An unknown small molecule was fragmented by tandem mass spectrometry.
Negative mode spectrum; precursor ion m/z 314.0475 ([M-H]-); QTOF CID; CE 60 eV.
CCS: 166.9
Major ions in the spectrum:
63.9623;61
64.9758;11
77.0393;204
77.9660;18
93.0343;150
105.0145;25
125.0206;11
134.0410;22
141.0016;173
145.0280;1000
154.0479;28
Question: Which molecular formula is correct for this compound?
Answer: C14H12F3NO2S
Question: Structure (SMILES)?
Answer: O=S(=O)(NCc1ccc(C(F)(F)F)cc1)c1ccccc1
